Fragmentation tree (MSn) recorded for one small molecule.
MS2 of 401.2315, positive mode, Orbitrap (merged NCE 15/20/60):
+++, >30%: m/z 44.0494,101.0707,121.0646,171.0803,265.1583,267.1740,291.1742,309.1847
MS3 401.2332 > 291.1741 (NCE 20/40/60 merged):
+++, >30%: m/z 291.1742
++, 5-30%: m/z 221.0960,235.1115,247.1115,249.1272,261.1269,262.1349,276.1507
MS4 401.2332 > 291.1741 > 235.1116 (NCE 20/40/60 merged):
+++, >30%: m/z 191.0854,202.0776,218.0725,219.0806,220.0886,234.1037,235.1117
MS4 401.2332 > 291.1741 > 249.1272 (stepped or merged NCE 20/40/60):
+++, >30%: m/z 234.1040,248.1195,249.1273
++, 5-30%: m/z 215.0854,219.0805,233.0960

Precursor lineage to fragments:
C24H33O5+ -(C3H10O4)-> C21H23O+ -(C4H8)-> C17H15O+
C24H33O5+ -(C3H10O4)-> C21H23O+ -(C3H6)-> C18H17O+
Precursor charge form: [M+H]+
Deduce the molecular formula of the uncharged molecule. C24H32O5
Identify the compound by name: deprodone propionate
Top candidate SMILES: CCC(=O)OC1(C(C)=O)CCC2C3CCC4=CC(=O)C=CC4(C)C3C(O)CC21C
